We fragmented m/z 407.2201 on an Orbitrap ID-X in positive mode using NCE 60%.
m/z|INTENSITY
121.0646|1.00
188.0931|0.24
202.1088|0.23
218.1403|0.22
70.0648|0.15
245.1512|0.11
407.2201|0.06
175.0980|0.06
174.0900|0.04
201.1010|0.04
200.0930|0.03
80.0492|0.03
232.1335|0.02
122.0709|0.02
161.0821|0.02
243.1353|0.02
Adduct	[M+H]+
Formula	C22H26N6O2
Name	1-(4-{3-CYCLOPROPYL-[1,2,4]TRIAZOLO[4,3-B]PYRIDAZIN-7-YL}PIPERAZIN-1-YL)-3-(4-METHOXYPHENYL)PROPAN-1-ONE
Smiles	COc1ccc(CCC(=O)N2CCN(c3cnn4c(C5CC5)nnc4c3)CC2)cc1
